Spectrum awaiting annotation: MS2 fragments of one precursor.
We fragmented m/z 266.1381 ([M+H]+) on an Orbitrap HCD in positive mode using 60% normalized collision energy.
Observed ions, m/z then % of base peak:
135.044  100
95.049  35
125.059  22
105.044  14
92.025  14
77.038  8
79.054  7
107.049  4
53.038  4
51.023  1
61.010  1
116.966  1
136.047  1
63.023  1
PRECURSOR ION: C14H20NO4+
FORMULA: C14H19NO4
GROUPS: carboxylic acid, amide, methoxy, benzene ring
SMILES: COc1ccc(C(=O)NC(CC(C)C)C(=O)O)cc1
